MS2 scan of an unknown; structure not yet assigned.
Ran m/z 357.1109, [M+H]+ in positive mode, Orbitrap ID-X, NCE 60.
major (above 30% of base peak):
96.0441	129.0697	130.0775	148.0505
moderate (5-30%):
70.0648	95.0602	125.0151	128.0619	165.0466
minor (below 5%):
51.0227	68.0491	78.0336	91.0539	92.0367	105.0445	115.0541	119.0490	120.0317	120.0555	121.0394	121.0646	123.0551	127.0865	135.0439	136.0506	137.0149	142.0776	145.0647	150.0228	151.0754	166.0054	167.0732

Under [M+H]+, neutral M equals 357.1109 - 1.0073 = 356.1036 Da.
Mass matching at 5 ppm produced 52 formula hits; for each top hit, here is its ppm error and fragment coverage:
C17H17N4O3P -0.6 ppm, 97%
C18H17ClN4O2 -1.1 ppm, 100%
C13H14F2N6O4 -2.3 ppm, 93%
C12H17F4N4O2P +3.1 ppm, 100%
C11H14ClFN10O +3.3 ppm, 99%
Rather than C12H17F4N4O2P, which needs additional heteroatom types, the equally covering C18H17ClN4O2 is selected (-1.1 ppm, RDBE 12).
Main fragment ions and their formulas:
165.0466 C10H10Cl+, loss of C8H8N4O2
148.0505 C7H6N3O+, loss of C11H12ClNO
130.0775 C10H10+, loss of C8H8ClN4O2
129.0697 C10H9+, loss of C8H9ClN4O2
128.0619 C10H8+, loss of C8H10ClN4O2
125.0151 C7H6Cl+, loss of C11H12N4O2; chlorobenzyl
96.0441 C5H6NO+, loss of C13H12ClN3O
Suggested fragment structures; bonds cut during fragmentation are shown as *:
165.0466 *CCCC(*)c1ccccc1Cl
148.0505 *Cn1nc2ccccn2c1=O
125.0151 *C(*)c1ccccc1Cl
96.0441 *C(=O)N1CCCC1*
The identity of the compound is O=C(Cn1nc2ccccn2c1=O)N1CCCC1c1ccccc1Cl, formula C18H17ClN4O2.
